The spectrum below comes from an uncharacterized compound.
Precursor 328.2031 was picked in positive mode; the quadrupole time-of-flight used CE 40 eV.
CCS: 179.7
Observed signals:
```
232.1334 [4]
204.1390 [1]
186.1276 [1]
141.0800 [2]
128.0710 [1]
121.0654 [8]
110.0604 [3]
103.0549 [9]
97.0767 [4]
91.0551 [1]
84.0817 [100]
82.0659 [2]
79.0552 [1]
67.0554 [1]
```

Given [M+H]+, one obtains M = 328.2031 - 1.0073 = 327.1958 Da.
Filtering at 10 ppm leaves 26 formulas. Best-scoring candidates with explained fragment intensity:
C12H25N9S +1.4 ppm, 98%
C19H25N3O2 +3.5 ppm, 100%
C12H22FN9O +8.2 ppm, 99%
Unlike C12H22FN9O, C19H25N3O2 can explain m/z 141.0800, namely as C7H11NO2+.
Note: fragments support C19H25N3O2 best. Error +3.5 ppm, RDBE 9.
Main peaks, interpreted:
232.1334 C14H18NO2+, loss of C5H8N2
121.0654 C8H9O+, loss of C11H17N3O
110.0604 C6H8NO+, loss of C13H18N2O
103.0549 C8H7+, loss of C11H19N3O2
97.0767 C5H9N2+, loss of C14H17NO2
84.0817 C5H10N+, loss of C14H16N2O2; tetrahydropyridinium (piperidine type)
Suggested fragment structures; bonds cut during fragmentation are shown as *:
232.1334 *C1CCCN(C(=O)C(O)Cc2ccccc2)C1
121.0654 *C(O)Cc1ccccc1
110.0604 *C(=O)N1CCCC(*)C1
103.0549 *C(*)Cc1ccccc1
Solution: (2S)-1-[3-(2-ethyl-1H-imidazol-1-yl)piperidin-1-yl]-2-hydroxy-3-phenylpropan-1-one (C19H25N3O2), SMILES C(O)(Cc1ccccc1)C(=O)N1CCCC(n2ccnc2CC)C1.
